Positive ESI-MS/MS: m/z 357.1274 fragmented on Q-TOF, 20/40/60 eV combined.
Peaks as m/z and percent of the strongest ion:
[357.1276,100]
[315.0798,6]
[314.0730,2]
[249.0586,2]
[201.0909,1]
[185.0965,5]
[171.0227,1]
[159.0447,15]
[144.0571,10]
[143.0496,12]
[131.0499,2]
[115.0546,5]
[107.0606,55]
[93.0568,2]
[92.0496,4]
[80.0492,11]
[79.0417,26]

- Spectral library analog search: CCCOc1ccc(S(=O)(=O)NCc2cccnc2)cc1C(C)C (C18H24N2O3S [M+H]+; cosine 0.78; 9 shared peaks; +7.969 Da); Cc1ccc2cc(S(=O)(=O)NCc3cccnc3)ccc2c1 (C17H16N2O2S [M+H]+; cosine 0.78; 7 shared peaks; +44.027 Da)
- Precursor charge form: [M+H]+
- Empirical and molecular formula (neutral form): C19H20N2O3S
- Assign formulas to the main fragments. 143.0496 C10H7O+, 107.0606 C6H7N2+, 79.0417 C5H5N+
- Seeing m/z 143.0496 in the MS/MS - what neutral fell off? C9H14N2O2S
- Best-matching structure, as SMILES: CCCOc1ccc(S(=O)(=O)NCc2cccnc2)c2ccccc12
